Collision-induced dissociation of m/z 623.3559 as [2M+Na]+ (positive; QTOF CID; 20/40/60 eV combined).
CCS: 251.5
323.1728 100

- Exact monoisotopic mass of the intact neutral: 300.1838
- Molecular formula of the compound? C18H24N2O2
